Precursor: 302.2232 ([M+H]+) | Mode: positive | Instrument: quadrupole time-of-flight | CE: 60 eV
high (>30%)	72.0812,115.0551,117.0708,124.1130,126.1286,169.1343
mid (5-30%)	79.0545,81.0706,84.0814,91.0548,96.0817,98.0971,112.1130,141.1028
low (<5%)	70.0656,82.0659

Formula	C18H27N3O
Smiles	CCN1CCCC(CNC(=O)NC2Cc3ccccc3C2)C1
